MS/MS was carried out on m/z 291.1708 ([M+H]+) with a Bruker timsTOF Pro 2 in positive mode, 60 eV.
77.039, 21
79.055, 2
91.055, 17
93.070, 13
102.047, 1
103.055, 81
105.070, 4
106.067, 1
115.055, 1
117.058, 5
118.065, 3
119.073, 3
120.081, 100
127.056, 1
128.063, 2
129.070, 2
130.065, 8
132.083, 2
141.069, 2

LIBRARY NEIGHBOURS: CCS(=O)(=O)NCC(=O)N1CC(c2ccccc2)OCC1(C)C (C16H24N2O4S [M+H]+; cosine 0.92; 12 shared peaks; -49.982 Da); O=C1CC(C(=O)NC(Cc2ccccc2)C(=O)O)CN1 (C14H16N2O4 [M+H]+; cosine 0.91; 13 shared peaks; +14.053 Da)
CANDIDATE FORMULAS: C9H22N8OS (-0.7 ppm), C16H22N2O3 (+1.7 ppm), C16H25ClF2 (+7.7 ppm); 14 CHNOPSFCl formulas within 10 ppm
FORMULA: C16H22N2O3
FRAGMENTS: 120.081 C8H10N+; 103.055 C8H7+; 77.039 C6H5+
SMILES: CC(OCC1CC1)C(=O)NC(Cc1ccccc1)C(N)=O
